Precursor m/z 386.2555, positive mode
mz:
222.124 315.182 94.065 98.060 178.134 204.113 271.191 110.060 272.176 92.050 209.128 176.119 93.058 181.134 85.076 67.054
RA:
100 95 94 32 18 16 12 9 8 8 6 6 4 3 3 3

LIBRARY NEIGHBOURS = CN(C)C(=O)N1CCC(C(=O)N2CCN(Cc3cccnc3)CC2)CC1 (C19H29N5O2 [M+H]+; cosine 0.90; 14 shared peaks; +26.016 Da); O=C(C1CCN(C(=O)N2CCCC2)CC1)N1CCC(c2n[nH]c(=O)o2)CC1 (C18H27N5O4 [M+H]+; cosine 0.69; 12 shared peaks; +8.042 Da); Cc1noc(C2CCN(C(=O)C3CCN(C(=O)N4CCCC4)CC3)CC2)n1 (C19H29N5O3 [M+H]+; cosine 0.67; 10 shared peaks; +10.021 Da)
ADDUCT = [M+H]+
NEUTRAL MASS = 385.2478
FORMULA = C21H31N5O2
FRAGMENTS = 315.182 C17H23N4O2+; 271.191 C16H23N4+; 222.124 C11H16N3O2+; 204.113 C11H14N3O+; 178.134 C10H16N3+; 110.060 C6H8NO+; 98.060 C5H8NO+; 94.065 C6H8N+
NEUTRAL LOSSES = C4H9N (pyrrolidine) to 315.182
SMILES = O=C(C1CCN(C(=O)N2CCCC2)CC1)N1CCN(Cc2cccnc2)CC1
NAME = 1-[(pyridin-3-yl)methyl]-4-[1-(pyrrolidine-1-carbonyl)piperidine-4-carbonyl]piperazine
INSTRUMENT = Bruker timsTOF Pro 2
COLLISION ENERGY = 40 eV
CCS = 188.0
